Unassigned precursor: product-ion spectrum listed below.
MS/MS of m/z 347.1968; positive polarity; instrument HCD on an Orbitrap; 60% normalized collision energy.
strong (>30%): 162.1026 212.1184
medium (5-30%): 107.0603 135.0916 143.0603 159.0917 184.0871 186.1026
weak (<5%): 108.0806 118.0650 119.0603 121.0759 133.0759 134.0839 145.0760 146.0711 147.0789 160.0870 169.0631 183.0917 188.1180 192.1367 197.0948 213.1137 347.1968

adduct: [M+H]+
formula: C20H22N6
smiles: Cc1nc2ccccc2nc1N1CCN(c2ncnc3c2CCC3)CC1
